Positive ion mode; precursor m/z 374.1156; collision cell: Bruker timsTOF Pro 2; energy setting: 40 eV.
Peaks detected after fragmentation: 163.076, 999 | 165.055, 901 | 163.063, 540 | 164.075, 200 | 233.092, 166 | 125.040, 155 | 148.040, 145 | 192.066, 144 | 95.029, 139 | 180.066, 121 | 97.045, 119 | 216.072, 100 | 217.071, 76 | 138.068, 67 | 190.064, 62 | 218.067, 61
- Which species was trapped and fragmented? [M+H]+
- Suggest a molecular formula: C18H16FN3O5
- What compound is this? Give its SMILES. C(=O)(COc1ccc(F)cc1)Nc1nonc1-c1ccc(OC)c(OC)c1
